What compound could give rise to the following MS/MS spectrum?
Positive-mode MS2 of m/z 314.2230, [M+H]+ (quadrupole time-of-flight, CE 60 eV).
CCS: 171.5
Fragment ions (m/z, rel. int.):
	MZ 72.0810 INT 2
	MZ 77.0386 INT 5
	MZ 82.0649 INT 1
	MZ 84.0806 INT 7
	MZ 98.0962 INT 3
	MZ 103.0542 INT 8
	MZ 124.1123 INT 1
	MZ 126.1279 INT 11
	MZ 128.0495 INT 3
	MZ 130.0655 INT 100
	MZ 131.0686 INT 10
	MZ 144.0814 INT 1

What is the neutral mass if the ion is [M+H]+? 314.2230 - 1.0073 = 313.2157 Da.
Neutral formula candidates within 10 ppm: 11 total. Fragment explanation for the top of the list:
C19H27N3O +1.0 ppm, 93%
C16H28FN3O2 -2.7 ppm, 27%
C12H24FN9 +5.9 ppm, 25%
Fragments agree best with C19H27N3O, which has 8 rings plus double bonds and a +1.0 ppm error.
Fragment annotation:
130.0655 C9H8N+, loss of C10H20N2O; indolylmethyl (quinolinium)
126.1279 C8H16N+, loss of C11H12N2O
84.0806 C5H10N+, loss of C14H18N2O; tetrahydropyridinium (piperidine type)
77.0386 C6H5+, loss of C13H23N3O; phenyl
We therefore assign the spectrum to C(C)CN1CCC(NC(=O)CCc2c[nH]c3ccccc23)CC1, a compound of formula C19H27N3O.
